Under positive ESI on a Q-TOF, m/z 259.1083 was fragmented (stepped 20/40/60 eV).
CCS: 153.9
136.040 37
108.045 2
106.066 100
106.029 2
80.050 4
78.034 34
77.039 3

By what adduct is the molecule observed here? [M+H]+. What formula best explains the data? C14H14N2O3. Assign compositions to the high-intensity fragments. 136.040 C7H6NO2+; 106.066 C7H8N+; 80.050 C5H6N+; 78.034 C5H4N+. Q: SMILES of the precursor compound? c1(OC)ncccc1C(=O)OC(C)c1ccccn1. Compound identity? 1-(pyridin-2-yl)ethyl 2-methoxypyridine-3-carboxylate.
